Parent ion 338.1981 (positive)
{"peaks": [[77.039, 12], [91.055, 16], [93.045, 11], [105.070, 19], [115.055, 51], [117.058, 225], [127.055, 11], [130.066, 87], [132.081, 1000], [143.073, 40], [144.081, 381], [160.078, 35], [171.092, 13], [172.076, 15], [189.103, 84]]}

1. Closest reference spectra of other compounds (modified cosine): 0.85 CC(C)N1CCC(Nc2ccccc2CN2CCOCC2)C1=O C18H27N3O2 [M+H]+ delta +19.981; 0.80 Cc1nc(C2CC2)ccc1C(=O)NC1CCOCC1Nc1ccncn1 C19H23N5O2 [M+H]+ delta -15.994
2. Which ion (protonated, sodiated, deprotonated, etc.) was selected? [M+H]+
3. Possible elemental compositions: C19H23N5O (+1.7 ppm), C15H31NO5S (-4.4 ppm), C14H29FN3O3P (-6.6 ppm), C17H33Cl2NO (-9.2 ppm); 23 CHNOPSFCl formulas within 10 ppm
4. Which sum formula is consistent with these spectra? C19H23N5O
5. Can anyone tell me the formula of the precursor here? C19H24N5O+
6. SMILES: NC(=O)C1CCN(Cc2nnc(C3CC3)n2C2CC2)c2ccccc21
7. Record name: 1-[(4,5-dicyclopropyl-4H-1,2,4-triazol-3-yl)methyl]-1,2,3,4-tetrahydroquinoline-4-carboxamide
8. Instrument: Bruker timsTOF Pro 2
9. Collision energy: 60 eV
10. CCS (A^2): 179.7
